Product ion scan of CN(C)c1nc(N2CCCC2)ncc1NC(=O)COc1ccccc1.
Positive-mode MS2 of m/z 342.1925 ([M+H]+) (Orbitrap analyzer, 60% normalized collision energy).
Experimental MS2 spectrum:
178.1084 [999]  164.0928 [793]  194.1397 [680]  206.1398 [503]  234.1348 [492]  206.1034 [368]  220.1556 [356]  179.1162 [324]
